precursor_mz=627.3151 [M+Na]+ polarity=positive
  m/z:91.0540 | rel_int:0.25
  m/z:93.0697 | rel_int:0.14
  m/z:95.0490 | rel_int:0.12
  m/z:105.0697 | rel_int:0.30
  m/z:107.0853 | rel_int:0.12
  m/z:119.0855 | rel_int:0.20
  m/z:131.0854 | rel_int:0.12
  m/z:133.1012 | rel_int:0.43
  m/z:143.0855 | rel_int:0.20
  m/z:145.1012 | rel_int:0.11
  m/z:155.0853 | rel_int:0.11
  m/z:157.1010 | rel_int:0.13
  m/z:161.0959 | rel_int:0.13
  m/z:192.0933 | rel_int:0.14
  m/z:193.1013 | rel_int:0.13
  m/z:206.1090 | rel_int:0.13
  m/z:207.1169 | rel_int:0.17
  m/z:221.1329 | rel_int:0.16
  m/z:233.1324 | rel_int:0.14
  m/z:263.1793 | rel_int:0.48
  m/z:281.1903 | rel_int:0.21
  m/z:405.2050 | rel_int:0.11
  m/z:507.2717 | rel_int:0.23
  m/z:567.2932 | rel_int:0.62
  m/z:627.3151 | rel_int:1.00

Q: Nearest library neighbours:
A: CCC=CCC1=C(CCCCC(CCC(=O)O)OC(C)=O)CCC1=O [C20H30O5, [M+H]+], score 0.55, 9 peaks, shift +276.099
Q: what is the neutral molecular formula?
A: C33H48O10
Q: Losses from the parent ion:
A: C2H4O2 (acetic acid) to 567.2932
Q: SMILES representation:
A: C=C1C(OC(C)=O)CCC2(C)C(OC(C)=O)C(OC(C)=O)C3=C(C)CC(OC(=O)C(C)CC)C(C(OC(C)=O)C12)C3(C)C
Q: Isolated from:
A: Taxus wallichiana
Q: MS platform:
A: Orbitrap ID-X, MSn scans merged into one pseudo-MS2
Q: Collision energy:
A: stepped or merged NCE 20/30/40/60
